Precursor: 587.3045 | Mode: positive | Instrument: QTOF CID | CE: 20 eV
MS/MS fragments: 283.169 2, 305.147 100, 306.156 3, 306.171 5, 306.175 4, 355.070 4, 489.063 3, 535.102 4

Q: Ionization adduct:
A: [2M+Na]+
Q: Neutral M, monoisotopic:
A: 282.1580
Q: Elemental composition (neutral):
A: C14H22N2O4
Q: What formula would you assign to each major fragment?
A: 305.147 C14H22N2NaO4+
